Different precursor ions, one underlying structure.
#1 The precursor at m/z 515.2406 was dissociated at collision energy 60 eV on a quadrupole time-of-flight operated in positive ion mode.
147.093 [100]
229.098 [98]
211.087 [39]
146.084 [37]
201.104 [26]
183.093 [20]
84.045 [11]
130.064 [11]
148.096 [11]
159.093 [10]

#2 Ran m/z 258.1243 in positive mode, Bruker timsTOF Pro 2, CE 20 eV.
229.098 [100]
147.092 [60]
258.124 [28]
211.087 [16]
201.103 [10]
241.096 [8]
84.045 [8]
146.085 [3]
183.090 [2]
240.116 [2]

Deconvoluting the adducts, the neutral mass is 257.1167 from 515.2406 as [2M+H]+; 257.1170 from 258.1243 as [M+H]+.
1. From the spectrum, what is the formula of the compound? C14H15N3O2
2. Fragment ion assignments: from the [2M+H]+ precursor, 229.098 C13H13N2O2+, 211.087 C13H11N2O+, 201.104 C12H13N2O+, 147.093 C9H11N2+, 146.084 C9H10N2+
3. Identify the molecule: N-(2-methyl-1H-indol-5-yl)-5-oxopyrrolidine-3-carboxamide
4. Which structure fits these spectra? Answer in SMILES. C(=O)(Nc1ccc2[nH]c(C)cc2c1)C1CNC(=O)C1
